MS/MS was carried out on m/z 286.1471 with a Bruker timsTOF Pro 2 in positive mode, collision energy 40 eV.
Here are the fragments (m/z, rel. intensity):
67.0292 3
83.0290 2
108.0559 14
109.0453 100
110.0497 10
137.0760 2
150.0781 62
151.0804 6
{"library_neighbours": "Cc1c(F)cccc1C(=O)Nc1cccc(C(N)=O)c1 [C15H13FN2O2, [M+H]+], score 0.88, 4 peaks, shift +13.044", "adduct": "[M+H]+", "candidate_formulas": "C12H17F2N5O (-1.0 ppm), C15H16FN5 (+3.0 ppm), C14H20FNO4 (+7.7 ppm); 22 CHNOPSFCl formulas within 10 ppm", "formula": "C15H16FN5", "diagnostic_ions": "109.0453 = fluorobenzyl", "groups": "benzene ring; pyrimidine; aryl fluoride", "smiles": "Cc1cc(NC(C)Cc2ccc(F)cc2)n2ncnc2n1", "name": "N-[1-(4-fluorophenyl)propan-2-yl]-5-methyl-[1,2,4]triazolo[1,5-a]pyrimidin-7-amine"}
